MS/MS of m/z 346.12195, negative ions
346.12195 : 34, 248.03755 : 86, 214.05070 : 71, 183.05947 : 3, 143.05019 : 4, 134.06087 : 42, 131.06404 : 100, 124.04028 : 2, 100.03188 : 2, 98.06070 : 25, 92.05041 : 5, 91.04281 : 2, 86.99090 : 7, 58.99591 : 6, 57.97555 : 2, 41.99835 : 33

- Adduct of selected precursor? [M-H]-
- Neutral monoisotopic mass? 347.1304
- Possible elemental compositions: C11H24Cl2FN5O2 (+0.3 ppm), C9H25N5O5S2 (-1.4 ppm), C17H21N3O3S (-3.3 ppm), C14H23Cl2N5O (+3.6 ppm); 35 CHNOPSFCl formulas within 5 ppm
- From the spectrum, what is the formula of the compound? C17H21N3O3S
- Precursor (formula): C17H20N3O3S-
- Fragment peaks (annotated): 248.03755 C12H10NO3S-; 214.05070 C12H8NO3-; 134.06087 C8H8NO-; 131.06404 C5H11N2S-; 98.06070 C5H8NO-; 86.99090 C3H3OS-; 58.99591 C2H3S-; 41.99835 CNO-
- What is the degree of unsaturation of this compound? 9
- Candidate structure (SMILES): C1(=O)C(CC(=O)Nc2ccc(C(C)=O)cc2)SC(=NCC)N1CC
- Which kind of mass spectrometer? Orbitrap ID-X, MSn scans merged into one pseudo-MS2
- CE: merged NCE 15/20/30/40/60
